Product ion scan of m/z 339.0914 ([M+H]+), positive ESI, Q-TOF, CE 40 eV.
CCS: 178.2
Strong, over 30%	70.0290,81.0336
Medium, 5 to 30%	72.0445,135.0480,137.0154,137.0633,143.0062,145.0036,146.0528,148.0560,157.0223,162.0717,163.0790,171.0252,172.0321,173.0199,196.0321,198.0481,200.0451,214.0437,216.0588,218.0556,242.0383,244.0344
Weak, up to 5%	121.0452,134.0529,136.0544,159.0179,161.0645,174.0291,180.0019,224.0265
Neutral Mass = 338.0833
Precursor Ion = C16H17ClFN2O3+
Fragments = 81.0336 C5H5O+, 72.0445 C3H6NO+, 70.0290 C3H4NO+
Formula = C16H16ClFN2O3
Rdbe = 9
Groups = urea; benzene ring; morpholine; furan; aryl fluoride; aryl chloride
Smiles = O=C(NCc1ccco1)N1CCOC(c2ccc(F)c(Cl)c2)C1
Name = 2-(3-chloro-4-fluorophenyl)-N-[(furan-2-yl)methyl]morpholine-4-carboxamide
